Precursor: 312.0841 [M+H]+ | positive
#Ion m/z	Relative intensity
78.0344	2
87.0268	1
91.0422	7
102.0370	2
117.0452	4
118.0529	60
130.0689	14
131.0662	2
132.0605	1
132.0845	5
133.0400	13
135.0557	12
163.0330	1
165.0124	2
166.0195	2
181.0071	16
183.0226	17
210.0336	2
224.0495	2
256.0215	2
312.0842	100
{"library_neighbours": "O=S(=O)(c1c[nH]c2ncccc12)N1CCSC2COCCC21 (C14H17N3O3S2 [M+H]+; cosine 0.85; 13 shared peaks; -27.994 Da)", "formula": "C13H17N3O2S2", "smiles": "CC1SCCN(S(=O)(=O)c2c[nH]c3ncccc23)C1C", "instrument": "Bruker timsTOF Pro 2", "collision_energy": "20/40/60 eV combined", "ccs": "174.0"}
